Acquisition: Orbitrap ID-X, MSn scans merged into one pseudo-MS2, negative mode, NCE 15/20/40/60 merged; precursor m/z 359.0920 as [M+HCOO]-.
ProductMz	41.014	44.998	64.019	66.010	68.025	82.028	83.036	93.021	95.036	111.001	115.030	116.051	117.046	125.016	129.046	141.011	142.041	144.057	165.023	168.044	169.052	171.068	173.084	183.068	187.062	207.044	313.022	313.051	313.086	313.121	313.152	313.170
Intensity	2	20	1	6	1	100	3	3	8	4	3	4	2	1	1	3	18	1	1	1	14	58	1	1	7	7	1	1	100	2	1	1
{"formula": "C16H15ClN4O", "fragments": "313.086 C16H14ClN4O-, 171.068 C9H7N4-, 82.028 C2H2N4-", "rdbe": "11", "smiles": "Clc1cccc(COc2ccccc2CNc2ncn[nH]2)c1"}
